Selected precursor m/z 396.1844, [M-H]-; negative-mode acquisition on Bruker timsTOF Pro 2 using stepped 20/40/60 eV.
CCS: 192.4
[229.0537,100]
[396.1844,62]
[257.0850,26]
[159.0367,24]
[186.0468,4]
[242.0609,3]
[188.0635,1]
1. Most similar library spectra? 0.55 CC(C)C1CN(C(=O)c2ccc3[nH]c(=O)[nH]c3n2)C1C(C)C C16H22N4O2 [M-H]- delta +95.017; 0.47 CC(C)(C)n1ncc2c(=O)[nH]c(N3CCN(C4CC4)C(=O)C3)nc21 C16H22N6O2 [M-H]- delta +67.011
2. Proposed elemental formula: C21H24FN5O2
3. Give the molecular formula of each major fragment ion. 257.0850 C13H10FN4O-, 229.0537 C11H6FN4O-
4. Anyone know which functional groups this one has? amide; benzene ring; pyrazole; pyrimidine; aryl fluoride
5. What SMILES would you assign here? CC(C(=O)NC1CCCCCC1)n1cnc2c(cnn2-c2ccc(F)cc2)c1=O
